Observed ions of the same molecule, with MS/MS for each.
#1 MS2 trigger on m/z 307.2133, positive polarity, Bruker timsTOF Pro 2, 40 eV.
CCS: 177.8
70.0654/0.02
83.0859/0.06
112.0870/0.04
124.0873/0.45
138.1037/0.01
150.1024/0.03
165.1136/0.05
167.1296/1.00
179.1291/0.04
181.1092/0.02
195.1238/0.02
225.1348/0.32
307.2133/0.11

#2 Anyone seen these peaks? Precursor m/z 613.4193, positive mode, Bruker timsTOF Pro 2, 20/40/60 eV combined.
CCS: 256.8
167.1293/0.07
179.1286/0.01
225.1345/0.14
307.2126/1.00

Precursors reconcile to 306.2060 from 307.2133 as [M+H]+, 306.2060 from 613.4193 as [2M+H]+.
Formula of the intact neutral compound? C16H26N4O2. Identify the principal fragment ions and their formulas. from the [M+H]+ precursor, 225.1348 C10H17N4O2+, 167.1296 C8H15N4+, 165.1136 C8H13N4+, 124.0873 C6H10N3+, 83.0859 C6H11+. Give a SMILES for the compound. CC(C)c1nnc2n1CCN(C(=O)COC1CCCCC1)C2.
